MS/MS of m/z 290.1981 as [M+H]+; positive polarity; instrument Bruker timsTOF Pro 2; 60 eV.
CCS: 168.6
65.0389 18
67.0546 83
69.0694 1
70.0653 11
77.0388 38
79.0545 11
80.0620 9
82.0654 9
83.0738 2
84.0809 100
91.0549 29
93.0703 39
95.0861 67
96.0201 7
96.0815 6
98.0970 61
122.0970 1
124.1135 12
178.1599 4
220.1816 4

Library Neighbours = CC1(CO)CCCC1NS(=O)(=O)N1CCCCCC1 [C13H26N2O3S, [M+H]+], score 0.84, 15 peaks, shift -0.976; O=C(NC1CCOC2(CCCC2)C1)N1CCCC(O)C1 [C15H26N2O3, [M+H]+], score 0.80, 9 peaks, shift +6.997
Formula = C15H23N5O
Fragments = 98.0970 C6H12N+; 95.0861 C7H11+; 93.0703 C7H9+; 91.0549 C7H7+; 84.0809 C5H10N+; 77.0388 C6H5+; 67.0546 C5H7+; 65.0389 C5H5+
Diagnostic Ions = 84.0809 = tetrahydropyridinium (piperidine type)
Smiles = C1=CCCC(CN2CCCC(n3cnc(C(N)=O)n3)C2)C1
